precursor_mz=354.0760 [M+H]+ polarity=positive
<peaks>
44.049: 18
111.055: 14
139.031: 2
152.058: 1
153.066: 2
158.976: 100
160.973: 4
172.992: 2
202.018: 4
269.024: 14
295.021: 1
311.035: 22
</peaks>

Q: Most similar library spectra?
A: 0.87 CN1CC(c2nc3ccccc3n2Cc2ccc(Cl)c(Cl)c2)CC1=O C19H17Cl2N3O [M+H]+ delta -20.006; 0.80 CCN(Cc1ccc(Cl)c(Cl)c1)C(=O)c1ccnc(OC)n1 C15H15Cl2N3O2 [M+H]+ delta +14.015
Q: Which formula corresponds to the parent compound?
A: C16H17Cl2N3O2
Q: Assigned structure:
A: c1cc(NC(=O)CC(C)N)cn(Cc2ccc(Cl)c(Cl)c2)c1=O
Q: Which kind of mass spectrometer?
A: Orbitrap ID-X
Q: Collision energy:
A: 30% (normalized)
